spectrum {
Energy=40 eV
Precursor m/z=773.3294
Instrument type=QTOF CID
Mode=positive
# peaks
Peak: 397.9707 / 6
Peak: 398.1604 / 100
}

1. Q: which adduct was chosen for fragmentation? [2M+Na]+
2. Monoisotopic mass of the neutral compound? 375.1695
3. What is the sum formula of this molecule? C21H21N5O2
4. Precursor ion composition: C42H42N10NaO4+
